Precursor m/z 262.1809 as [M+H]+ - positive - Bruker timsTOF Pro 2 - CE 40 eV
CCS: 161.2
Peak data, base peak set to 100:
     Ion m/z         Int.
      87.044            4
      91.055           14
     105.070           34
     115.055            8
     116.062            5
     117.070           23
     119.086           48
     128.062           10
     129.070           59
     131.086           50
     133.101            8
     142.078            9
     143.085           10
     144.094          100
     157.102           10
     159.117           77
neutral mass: 261.1729
formula: C16H23NO2
precursor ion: C16H24NO2+
fragments: 159.117 C12H15+; 144.094 C11H12+; 129.070 C10H9+
groups: carboxylic acid; tertiary amine; benzene ring; pyrrolidine
smiles: Cc1ccc(C2CCCN2CCCC(=O)O)cc1C
